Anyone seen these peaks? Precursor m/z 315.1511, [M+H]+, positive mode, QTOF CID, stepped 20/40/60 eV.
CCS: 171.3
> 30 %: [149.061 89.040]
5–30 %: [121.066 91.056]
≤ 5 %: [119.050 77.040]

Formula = C18H19FN2O2
Smiles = COCc1cccc(C(=O)N2CCN(C)c3cc(F)ccc32)c1
